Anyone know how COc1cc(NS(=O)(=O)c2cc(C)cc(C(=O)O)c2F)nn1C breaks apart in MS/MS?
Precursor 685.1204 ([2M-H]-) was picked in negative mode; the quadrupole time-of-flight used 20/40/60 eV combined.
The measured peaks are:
342.057: 1.000, 278.061: 0.708, 298.067: 0.312, 264.045: 0.260, 198.068: 0.110
Ion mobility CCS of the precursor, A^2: 225.9
